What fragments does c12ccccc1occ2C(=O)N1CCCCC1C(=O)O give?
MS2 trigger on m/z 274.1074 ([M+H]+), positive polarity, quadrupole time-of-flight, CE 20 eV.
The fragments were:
- s (> 30 %): 145.029 [C9H5O2+]
- m (5–30 %): 84.081 [C5H10N+],228.103 [C14H14NO2+]
- w (≤ 5 %): 274.108 [C15H16NO4+]
CCS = 159.6
